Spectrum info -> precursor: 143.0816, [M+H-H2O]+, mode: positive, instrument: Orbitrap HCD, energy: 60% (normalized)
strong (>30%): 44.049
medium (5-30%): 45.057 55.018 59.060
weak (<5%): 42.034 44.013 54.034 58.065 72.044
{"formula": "C6H12N2O3", "smiles": "CN(C)NC(=O)CCC(=O)O", "name": "Daminozide"}
